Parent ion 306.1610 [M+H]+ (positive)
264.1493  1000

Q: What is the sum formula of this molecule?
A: C19H19N3O
Q: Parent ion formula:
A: C19H20N3O+
Q: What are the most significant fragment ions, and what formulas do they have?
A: 264.1493 C17H18N3+
Q: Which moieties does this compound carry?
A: amide, nitrile, benzene ring, pyridine
Q: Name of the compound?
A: N-(3-cyano-4-phenyl-6,7,8,9-tetrahydro-5H-cyclohepta[b]pyridin-2-yl)acetamide
Q: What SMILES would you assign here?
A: CC(=O)Nc1nc2c(c(-c3ccccc3)c1C#N)CCCCC2
Q: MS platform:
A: Orbitrap ID-X
Q: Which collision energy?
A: 45% (normalized)
